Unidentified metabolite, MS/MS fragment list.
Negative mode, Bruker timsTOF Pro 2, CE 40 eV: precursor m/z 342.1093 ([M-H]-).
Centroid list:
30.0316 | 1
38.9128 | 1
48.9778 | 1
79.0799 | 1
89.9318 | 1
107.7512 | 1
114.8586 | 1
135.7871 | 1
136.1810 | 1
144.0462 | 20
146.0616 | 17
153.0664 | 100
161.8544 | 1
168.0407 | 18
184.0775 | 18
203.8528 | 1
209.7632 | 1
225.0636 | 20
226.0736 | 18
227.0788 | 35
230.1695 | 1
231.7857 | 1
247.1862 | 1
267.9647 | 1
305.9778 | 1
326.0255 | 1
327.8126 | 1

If [M-H]- is correct, the neutral compound is 342.1093 + 1.0073 = 343.1166 Da.
10 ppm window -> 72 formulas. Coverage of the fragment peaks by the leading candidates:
C15H19F2N3O2S -0.1 ppm, 92%
C17H17N3O5 -0.7 ppm, 92%
C8H19F2N9S2 -2.1 ppm, 92%
C10H14FN9O4 +3.8 ppm, 92%
C14H18FN3O6 -4.0 ppm, 92%
Result: C17H17N3O5 (-0.7 ppm, RDBE 11). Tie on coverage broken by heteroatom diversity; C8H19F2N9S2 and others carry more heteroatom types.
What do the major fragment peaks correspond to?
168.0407 C6H6N3O3-, loss of C11H10O2
153.0664 C7H9N2O2-, loss of C10H7NO3
146.0616 C9H8NO-, loss of C8H8N2O4
144.0462 C9H6NO-, loss of C8H10N2O4
Fragment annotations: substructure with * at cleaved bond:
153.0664 *C(=O)c1ccc(=O)n(CC)n1
146.0616 *NC(*)c1ccc2c(c1)CCO2
144.0462 *NC(*)c1ccc2c(c1)CCO2
Compound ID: 2-(2,3-dihydro-1-benzofuran-5-yl)-2-[(1-ethyl-6-oxo-1,6-dihydropyridazin-3-yl)formamido]acetic acid; molecular formula C17H17N3O5; SMILES c1(=O)ccc(C(=O)NC(C(=O)O)c2ccc3c(c2)CCO3)nn1CC
